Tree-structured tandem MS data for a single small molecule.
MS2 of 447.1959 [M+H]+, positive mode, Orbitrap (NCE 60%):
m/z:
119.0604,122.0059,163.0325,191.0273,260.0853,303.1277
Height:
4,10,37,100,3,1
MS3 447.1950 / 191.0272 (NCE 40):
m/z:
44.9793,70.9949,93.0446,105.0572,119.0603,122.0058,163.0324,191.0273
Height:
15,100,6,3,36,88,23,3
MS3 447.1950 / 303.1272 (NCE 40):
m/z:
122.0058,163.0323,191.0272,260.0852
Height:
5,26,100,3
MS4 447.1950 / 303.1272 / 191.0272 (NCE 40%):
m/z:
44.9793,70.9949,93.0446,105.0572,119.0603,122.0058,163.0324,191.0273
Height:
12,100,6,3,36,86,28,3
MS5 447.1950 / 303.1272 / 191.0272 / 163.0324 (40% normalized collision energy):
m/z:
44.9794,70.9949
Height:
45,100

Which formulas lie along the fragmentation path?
C24H27N6OS+, minus C15H20N4 gives C9H7N2OS+
C24H27N6OS+, minus C9H8N2 gives C15H19N4OS+, minus C6H12N2 gives C9H7N2OS+, minus CO gives C8H7N2S+
- Neutral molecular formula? C24H26N6OS
- Compound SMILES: Cc1nc(-n2cccc2)sc1C(=O)N1CCN(CCn2ccnc2-c2ccccc2)CC1
